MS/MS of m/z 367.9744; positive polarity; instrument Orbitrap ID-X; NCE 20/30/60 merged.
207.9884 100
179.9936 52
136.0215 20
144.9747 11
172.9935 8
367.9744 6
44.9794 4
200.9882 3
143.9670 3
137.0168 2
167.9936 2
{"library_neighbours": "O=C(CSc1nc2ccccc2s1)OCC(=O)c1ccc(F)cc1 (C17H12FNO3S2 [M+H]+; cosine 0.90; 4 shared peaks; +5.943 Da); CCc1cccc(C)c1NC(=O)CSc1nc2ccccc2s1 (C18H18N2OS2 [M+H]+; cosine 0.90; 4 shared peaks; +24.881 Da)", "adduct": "[M+H]+", "formula": "C14H10ClN3OS3", "fragments": "207.9884 C9H6NOS2+; 179.9936 C8H6NS2+; 136.0215 C7H6NS+", "smiles": "O=C(CSc1nc2ccccc2s1)NN=Cc1ccc(Cl)s1"}
